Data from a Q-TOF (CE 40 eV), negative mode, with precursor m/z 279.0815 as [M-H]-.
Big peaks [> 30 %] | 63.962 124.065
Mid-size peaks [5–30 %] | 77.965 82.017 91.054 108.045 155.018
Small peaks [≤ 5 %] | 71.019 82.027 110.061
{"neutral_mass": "280.0882", "precursor_ion": "C13H15N2O3S-", "fragments": "155.018 C7H7O2S-; 124.065 C6H8N2O-; 91.054 C7H7-; 77.965 NO2S-; 63.962 O2S-", "formula": "C13H16N2O3S", "rdbe": "7", "groups": "sulfonamide, benzene ring", "name": "1-phenyl-N-[5-(propan-2-yl)-1,2-oxazol-3-yl]methanesulfonamide", "smiles": "C(c1ccccc1)S(=O)(=O)Nc1cc(C(C)C)on1"}
